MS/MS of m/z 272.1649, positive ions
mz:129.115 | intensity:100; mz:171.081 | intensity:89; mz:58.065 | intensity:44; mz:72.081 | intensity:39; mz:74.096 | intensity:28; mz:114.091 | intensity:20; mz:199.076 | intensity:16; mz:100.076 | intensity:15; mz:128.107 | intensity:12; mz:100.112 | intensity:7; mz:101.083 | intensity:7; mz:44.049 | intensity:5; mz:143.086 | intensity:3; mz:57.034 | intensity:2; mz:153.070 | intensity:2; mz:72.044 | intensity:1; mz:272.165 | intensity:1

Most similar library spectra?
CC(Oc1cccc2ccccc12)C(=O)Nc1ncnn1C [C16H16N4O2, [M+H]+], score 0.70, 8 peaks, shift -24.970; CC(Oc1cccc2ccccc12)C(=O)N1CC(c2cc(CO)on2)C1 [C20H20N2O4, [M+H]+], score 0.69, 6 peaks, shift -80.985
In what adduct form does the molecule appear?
[M+H]+
Chemical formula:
C17H21NO2
Assign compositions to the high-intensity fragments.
199.076 C13H11O2+, 171.081 C12H11O+, 129.115 C7H15NO+, 114.091 C6H12NO+, 100.076 C5H10NO+, 74.096 C4H12N+, 72.081 C4H10N+, 58.065 C3H8N+
Class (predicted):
Benzenoids > Naphthalenes
Canonical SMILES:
CCN(CC)C(=O)C(C)Oc1cccc2ccccc12
Known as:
Napropamide
Instrument:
Orbitrap ID-X
Energy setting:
30% (normalized)
